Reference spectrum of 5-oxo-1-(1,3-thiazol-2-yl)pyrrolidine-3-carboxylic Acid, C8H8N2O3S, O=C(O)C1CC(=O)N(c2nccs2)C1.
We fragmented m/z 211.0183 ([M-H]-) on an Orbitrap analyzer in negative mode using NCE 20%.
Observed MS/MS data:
55.0185;2 [C3H3O-],67.0185;4 [C4H3O-],99.0020;54 [C3H3N2S-],99.0084;100 [C4H3O3-],111.0084;4 [C5H3O3-],167.0278;54 [C7H7N2OS-],211.0176;30 [C8H7N2O3S-].
